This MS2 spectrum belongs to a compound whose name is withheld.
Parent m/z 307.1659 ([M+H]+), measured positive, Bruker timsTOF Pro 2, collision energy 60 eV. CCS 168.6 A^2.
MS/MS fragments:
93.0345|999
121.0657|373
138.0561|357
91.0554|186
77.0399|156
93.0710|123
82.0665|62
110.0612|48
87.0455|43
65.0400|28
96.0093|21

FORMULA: C16H22N2O4
RDBE: 7
GROUPS: ester, amide, methoxy
SMILES: COC(=O)C1C2CCC(C2)C1NC(=O)c1ncoc1C(C)C
